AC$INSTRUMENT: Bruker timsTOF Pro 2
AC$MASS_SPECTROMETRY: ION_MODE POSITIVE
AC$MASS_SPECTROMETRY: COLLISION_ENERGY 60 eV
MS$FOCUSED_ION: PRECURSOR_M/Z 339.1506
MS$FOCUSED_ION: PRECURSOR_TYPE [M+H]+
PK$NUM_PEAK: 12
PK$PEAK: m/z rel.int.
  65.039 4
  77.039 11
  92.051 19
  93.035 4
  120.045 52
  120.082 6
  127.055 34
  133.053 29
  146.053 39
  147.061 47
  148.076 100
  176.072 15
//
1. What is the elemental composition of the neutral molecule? C20H19FN2O2
2. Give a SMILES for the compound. CN1CCOc2ccc(C(=O)NC3C4Cc5cc(F)ccc5C43)cc21
